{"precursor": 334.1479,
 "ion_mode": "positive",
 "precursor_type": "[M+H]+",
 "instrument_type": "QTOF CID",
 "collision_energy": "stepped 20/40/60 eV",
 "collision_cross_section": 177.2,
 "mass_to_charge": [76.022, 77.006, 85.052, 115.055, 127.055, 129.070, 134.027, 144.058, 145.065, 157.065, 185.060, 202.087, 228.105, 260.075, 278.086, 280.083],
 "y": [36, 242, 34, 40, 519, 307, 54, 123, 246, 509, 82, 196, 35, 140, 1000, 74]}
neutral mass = 333.1399
formula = C18H23NO3S
fragments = 278.086 C14H16NO3S+; 260.075 C14H14NO2S+; 202.087 C12H12NO2+; 157.065 C11H9O+; 145.065 C10H9O+; 129.070 C10H9+; 127.055 C10H7+; 77.006 C2H5OS+
smiles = CC(C)(C)S(=O)CCNC(=O)COc1ccc2ccccc2c1
name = N-[2-(2-methylpropane-2-sulfinyl)ethyl]-2-(naphthalen-2-yloxy)acetamide
